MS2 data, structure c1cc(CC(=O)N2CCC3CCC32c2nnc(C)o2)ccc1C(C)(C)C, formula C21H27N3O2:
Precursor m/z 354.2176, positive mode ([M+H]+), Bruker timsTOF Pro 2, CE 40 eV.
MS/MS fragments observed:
MZ=96.081 ab=1000 assignment=C6H10N+; MZ=147.117 ab=740 assignment=C11H15+; MZ=138.103 ab=282 assignment=C7H12N3+; MZ=82.066 ab=243; MZ=121.077 ab=194 assignment=C7H9N2+; MZ=180.114 ab=185 assignment=C9H14N3O+; MZ=132.094 ab=113 assignment=C10H12+; MZ=119.086 ab=86 assignment=C9H11+; MZ=105.070 ab=68; MZ=99.056 ab=52; MZ=139.087 ab=41 assignment=C7H11N2O+; MZ=117.070 ab=41 assignment=C9H9+; MZ=163.087 ab=30 assignment=C9H11N2O+; MZ=111.056 ab=24 assignment=C5H7N2O+; MZ=85.040 ab=22 assignment=C3H5N2O+; MZ=214.123 ab=20 assignment=C14H16NO+
